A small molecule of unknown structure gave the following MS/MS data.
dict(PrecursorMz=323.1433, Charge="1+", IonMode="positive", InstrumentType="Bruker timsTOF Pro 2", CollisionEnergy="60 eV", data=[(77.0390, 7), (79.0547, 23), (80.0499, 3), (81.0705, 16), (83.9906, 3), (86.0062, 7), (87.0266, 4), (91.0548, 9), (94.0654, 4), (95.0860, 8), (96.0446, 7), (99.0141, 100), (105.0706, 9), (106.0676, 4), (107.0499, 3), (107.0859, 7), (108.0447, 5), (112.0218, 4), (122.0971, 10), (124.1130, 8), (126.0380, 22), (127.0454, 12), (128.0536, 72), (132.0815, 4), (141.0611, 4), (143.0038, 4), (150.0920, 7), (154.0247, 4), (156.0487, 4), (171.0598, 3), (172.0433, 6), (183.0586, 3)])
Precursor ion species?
[M+H]+
Neutral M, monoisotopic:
322.1351
MS2 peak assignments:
128.0536 C6H10NS+; 126.0380 C6H8NS+; 99.0141 C4H5NS+; 81.0705 C6H9+; 79.0547 C6H7+
Which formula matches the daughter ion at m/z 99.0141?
C4H5NS+
Loss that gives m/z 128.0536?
C10H13NO3
Q: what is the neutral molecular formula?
C16H22N2O3S
Any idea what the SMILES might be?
CCCc1ncc(C(=O)N2C(C(=O)O)CC3CCCCC32)s1
